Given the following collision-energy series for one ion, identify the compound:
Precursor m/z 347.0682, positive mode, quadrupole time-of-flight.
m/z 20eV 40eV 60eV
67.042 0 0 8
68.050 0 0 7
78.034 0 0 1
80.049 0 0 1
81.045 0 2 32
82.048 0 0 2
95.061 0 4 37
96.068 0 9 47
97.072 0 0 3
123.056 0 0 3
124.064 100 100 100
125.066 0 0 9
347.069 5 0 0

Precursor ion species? [M+H]+. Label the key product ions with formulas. 124.064 C6H8N2O+, 96.068 C5H8N2+, 95.061 C5H7N2+, 81.045 C4H5N2+. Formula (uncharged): C14H13F3N2O3S. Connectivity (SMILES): Cc1ccc(C(F)(F)F)cc1S(=O)(=O)Nc1cccn(C)c1=O.
